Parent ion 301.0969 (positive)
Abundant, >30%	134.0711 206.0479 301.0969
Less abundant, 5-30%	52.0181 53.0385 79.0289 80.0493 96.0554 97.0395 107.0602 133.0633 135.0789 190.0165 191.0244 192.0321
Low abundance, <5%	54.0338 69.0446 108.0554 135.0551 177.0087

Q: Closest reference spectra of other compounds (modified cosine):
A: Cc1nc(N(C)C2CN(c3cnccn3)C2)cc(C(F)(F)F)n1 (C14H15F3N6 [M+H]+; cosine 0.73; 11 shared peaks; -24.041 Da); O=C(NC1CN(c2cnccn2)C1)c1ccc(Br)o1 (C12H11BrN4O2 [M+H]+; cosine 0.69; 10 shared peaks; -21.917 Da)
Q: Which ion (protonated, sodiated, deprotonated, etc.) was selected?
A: [M+H]+
Q: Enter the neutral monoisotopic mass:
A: 300.0890
Q: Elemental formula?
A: C14H13ClN6
Q: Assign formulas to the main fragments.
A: 206.0479 C10H9ClN3+, 192.0321 C9H7ClN3+, 134.0711 C7H8N3+, 107.0602 C6H7N2+, 52.0181 C3H2N+
Q: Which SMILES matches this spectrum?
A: CN(c1ncc(C#N)cc1Cl)C1CN(c2cnccn2)C1
Q: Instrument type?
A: Orbitrap ID-X, MSn scans merged into one pseudo-MS2
Q: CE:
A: stepped or merged NCE 20/30/40/60
